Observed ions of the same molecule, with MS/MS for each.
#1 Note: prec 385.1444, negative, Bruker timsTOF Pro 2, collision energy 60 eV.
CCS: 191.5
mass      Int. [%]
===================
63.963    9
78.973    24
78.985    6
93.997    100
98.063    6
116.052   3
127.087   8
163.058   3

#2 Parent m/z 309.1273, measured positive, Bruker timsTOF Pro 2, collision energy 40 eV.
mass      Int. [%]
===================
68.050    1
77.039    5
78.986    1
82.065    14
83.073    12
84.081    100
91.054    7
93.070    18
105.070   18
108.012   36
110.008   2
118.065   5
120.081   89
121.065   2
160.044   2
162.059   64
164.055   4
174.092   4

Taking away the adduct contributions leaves 340.1462 from 385.1444 as [M+HCOO]-, 340.1462 from 309.1273 as [M+H-CH3OH]+.
Q: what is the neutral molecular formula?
C16H24N2O4S
Peak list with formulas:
from the [M+HCOO]- precursor, 127.087 C6H11N2O-, 93.997 CH4NO2S-, 78.985 CH3O2S-, 78.973 HNO2S-, 63.963 O2S-
Compound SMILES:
COCc1ccccc1CNC(=O)C1CCN(S(C)(=O)=O)CC1
